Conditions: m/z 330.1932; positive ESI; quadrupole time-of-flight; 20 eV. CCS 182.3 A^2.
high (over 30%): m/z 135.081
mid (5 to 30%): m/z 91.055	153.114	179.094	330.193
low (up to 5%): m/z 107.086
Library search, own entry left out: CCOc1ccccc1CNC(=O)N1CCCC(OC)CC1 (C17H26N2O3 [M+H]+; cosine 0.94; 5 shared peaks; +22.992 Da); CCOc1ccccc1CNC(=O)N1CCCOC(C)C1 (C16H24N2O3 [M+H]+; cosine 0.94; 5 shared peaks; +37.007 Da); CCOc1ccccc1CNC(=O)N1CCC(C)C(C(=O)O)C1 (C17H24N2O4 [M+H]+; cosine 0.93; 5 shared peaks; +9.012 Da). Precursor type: [M+H]+. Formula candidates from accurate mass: C14H24FN5O3 (-1.2 ppm), C17H23N5O2 (+2.3 ppm), C12H23F4N5O (+6.2 ppm), C12H21F2N9 (-8.7 ppm), C15H22F3N5 (+9.7 ppm); 27 CHNOPSFCl formulas within 10 ppm. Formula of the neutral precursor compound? C17H23N5O2. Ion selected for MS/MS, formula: C17H24N5O2+. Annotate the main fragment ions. 179.094 C8H11N4O+; 153.114 C7H13N4+; 135.081 C9H11O+; 107.086 C8H11+; 91.055 C7H7+. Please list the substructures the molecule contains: urea, benzene ring, piperidine. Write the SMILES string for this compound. CCOc1ccccc1CNC(=O)N1CCC(c2nnc[nH]2)CC1.
